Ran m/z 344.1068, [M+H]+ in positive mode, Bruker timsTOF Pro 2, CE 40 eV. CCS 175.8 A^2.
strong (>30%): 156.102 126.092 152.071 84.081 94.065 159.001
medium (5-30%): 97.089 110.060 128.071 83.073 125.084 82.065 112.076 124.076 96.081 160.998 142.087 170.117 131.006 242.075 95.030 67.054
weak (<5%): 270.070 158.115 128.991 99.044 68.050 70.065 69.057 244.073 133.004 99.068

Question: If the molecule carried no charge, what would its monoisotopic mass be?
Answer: 343.0987
Question: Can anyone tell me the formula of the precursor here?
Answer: C16H20ClFNO4+
Question: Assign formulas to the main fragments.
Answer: 159.001 C7H5ClFO+, 156.102 C8H14NO2+, 128.071 C6H10NO2+, 126.092 C7H12NO+, 110.060 C6H8NO+, 97.089 C6H11N+, 94.065 C6H8N+, 84.081 C5H10N+
Question: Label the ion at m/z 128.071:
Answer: C6H10NO2+
Question: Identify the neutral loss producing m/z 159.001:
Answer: C9H15NO3
Question: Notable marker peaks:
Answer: 84.081 = tetrahydropyridinium (piperidine type)
Question: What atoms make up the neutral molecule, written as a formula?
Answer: C16H19ClFNO4
Question: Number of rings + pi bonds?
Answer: 7
Question: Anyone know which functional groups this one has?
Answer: ester; amide; benzene ring; piperidine; aryl fluoride; aryl chloride
Question: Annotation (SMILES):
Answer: CCOC(=O)C1CCCN(C(=O)COc2ccc(F)cc2Cl)C1
